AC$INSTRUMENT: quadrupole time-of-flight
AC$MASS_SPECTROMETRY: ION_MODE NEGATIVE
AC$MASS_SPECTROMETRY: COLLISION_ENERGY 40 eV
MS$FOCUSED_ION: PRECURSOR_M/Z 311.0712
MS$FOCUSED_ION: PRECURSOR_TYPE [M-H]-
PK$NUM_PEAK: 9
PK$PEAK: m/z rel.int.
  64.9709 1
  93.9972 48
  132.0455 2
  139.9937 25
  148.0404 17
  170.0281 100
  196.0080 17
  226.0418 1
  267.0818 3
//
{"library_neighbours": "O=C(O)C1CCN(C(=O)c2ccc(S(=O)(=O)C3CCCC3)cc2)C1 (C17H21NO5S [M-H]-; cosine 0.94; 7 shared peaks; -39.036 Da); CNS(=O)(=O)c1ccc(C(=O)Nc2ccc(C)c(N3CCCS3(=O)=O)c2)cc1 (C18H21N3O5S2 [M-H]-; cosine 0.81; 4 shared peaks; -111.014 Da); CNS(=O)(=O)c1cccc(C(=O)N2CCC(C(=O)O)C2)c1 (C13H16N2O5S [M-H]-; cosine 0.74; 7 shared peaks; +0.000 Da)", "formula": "C13H16N2O5S", "fragments": "196.0080 C8H6NO3S-, 170.0281 C7H8NO2S-, 139.9937 C6H4O2S-, 93.9972 CH4NO2S-", "smiles": "CNS(=O)(=O)c1ccc(C(=O)N2CCC(C(=O)O)C2)cc1"}
